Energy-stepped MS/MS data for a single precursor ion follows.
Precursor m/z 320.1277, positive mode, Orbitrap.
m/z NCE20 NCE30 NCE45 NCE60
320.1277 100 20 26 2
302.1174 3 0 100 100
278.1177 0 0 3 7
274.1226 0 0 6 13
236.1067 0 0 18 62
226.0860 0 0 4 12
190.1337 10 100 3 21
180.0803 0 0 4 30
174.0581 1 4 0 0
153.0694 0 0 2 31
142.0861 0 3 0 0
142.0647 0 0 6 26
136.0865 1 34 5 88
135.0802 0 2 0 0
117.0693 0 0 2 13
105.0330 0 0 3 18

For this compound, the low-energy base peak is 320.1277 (C20H18NO3+) and the high-energy base peak is 302.1174 (C20H16NO2+).
{"adduct": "[M+H]+", "fragments": "302.1174 C20H16NO2+; 274.1226 C19H16NO+; 236.1067 C16H14NO+; 226.0860 C14H12NO2+; 180.0803 C13H10N+", "formula": "C20H17NO3", "smiles": "CC(=O)c1c(O)c(C)c(-c2ccccc2)n(-c2ccccc2)c1=O"}
